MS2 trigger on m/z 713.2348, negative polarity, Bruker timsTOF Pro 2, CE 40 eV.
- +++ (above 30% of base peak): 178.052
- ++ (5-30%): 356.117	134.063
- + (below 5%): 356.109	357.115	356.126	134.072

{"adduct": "[2M-H]-", "formula": "C19H19NO6", "smiles": "c1c(CC(=O)N2CC(C(=O)O)Oc3ccccc32)ccc(OC)c1OC"}
